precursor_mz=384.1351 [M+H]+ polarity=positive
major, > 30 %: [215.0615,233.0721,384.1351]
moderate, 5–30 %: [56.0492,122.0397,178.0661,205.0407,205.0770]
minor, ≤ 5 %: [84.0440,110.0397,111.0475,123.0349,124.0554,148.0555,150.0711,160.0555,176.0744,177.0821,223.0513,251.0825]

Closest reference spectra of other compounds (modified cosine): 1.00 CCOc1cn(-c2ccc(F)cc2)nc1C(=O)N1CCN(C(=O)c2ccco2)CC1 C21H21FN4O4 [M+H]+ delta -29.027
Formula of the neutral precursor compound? C20H18FN3O4
What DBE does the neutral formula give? 13
Molecular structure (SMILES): c1(F)ccc(-n2cc(OCC)c(C(=O)Nc3ccc4c(c3)OCCO4)n2)cc1
Instrument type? Orbitrap ID-X
Which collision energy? NCE 20/30/60 merged
